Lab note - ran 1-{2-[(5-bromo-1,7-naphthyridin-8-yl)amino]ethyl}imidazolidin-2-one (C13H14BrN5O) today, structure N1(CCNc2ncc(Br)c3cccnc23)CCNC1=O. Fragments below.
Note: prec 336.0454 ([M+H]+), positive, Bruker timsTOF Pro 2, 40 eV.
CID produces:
m/z,Rel. Int.,label
113.072,1000,C5H9N2O+
249.998,662,C10H9BrN3+
223.982,103,C8H7BrN3+
208.972,86,C8H6BrN2+
234.975,80,
222.987,49,
71.062,47,C3H7N2+
336.045,34,C13H15BrN5O+
318.036,22,C13H13BrN5+
